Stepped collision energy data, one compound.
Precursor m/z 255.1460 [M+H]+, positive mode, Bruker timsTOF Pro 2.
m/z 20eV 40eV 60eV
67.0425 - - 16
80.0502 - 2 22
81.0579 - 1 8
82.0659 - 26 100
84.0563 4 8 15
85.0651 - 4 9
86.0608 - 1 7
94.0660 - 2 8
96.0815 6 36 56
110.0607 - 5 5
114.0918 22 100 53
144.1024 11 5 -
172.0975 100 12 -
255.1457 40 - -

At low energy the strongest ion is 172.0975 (C8H14NO3+), but at high energy 82.0659 (C5H8N+) outgrows it.
Fragments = 172.0975 C8H14NO3+, 144.1024 C7H14NO2+, 114.0918 C6H12NO+, 96.0815 C6H10N+, 84.0563 C3H6N3+, 82.0659 C5H8N+, 80.0502 C5H6N+, 67.0425 C4H5N+
Formula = C11H18N4O3
Smiles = COCC1(C(=O)O)CCCN1Cc1cnnn1C
